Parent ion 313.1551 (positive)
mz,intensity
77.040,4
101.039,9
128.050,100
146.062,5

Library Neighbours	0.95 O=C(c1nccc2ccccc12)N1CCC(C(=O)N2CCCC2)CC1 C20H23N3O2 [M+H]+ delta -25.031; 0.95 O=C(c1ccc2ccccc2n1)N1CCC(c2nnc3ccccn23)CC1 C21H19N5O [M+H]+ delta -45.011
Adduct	[M+H]+
Formula	C18H20N2O3
Diagnostic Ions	77.040 = phenyl
Smiles	O=C(O)CCC1CCCN(C(=O)c2cc3ccccc3cn2)C1
Instrument	Bruker timsTOF Pro 2
Collision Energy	60 eV
Ccs	170.9
